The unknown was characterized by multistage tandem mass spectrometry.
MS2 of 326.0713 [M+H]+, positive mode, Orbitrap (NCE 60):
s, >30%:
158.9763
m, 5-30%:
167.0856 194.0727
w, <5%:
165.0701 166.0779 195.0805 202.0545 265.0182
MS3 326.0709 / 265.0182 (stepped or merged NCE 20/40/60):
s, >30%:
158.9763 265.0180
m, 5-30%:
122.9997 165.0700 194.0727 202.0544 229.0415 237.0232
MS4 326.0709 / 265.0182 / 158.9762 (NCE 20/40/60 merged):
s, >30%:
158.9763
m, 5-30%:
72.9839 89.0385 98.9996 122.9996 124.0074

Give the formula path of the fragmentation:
C16H18Cl2NO2+, minus C2H7NO gives C14H11Cl2O+, minus C7H6O gives C7H5Cl2+
- Elemental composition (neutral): C16H17Cl2NO2
- Compound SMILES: OCCNCc1cccc(OCc2ccc(Cl)cc2Cl)c1
- Identity: 2-({3-[(2,4-dichlorobenzyl)oxy]benzyl}amino)ethanol
